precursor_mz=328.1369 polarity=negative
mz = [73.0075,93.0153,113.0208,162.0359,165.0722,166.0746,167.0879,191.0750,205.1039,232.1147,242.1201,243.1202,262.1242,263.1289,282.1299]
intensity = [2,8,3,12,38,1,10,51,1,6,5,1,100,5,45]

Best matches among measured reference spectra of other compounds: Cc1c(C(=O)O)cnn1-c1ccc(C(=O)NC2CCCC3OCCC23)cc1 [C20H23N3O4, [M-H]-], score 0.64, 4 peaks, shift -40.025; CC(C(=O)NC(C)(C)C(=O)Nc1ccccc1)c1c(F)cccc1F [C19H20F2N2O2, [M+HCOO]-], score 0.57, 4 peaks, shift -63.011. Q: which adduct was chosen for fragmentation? [M+HCOO]-. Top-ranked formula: C15H19F2NO2. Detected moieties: amide; benzene ring; aryl fluoride. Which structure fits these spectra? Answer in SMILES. c1(F)cc(F)ccc1C(CCC)NC(=O)C1CCOC1. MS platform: Bruker timsTOF Pro 2. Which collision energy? 20/40/60 eV combined. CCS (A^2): 176.0.
